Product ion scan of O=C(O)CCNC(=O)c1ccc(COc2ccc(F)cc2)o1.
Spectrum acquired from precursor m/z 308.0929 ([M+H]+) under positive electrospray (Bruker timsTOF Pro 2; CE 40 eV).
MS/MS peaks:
major (> 30 %): 219.046. moderate (5–30 %): 115.055 135.061 149.040 163.056. minor (≤ 5 %): 108.020 125.040 143.049 145.045 171.044 191.051.
